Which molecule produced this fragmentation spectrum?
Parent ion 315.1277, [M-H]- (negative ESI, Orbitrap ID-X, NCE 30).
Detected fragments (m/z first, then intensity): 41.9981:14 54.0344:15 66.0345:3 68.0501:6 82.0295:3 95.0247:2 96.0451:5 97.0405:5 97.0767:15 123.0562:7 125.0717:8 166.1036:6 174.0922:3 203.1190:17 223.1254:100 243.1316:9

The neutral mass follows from [M-H]- as 315.1277 + 1.0073 = 316.1350 Da.
Candidates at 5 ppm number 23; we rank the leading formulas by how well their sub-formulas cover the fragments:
C14H22FN2O3P -0.7 ppm, 100%
C13H18F2N4O3 +0.9 ppm, 100%
C15H22ClFN2O2 -1.3 ppm, 100%
C17H21N2O2P +2.9 ppm, 97%
Equal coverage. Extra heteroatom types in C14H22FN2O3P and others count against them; C13H18F2N4O3 stands (+0.9 ppm, RDBE 6).
Which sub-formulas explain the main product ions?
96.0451 C5H6NO-, loss of C8H11F2N3O2
68.0501 C4H6N-, loss of C9H11F2N3O3
54.0344 C3H4N-, loss of C10H13F2N3O3
41.9981 CNO-, loss of C12H17F2N3O2; cyanate
The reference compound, CC(NC(=O)c1cn(CC(=O)O)nn1)C1CCC(F)(F)CC1, has the formula C13H18F2N4O3.
Note: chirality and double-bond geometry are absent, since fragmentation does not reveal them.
